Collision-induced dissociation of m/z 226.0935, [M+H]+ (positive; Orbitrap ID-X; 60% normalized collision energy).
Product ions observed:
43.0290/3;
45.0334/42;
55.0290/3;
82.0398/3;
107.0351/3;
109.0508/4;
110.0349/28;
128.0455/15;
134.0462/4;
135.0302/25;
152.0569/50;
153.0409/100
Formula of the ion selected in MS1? C8H12N5O3+
Predicted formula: C8H11N5O3
Assign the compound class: Imidazopyrimidines / Purines and purine derivatives
Which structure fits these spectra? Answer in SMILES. Nc1nc(=O)c2ncn(COCCO)c2[nH]1
Identify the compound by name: acyclovir
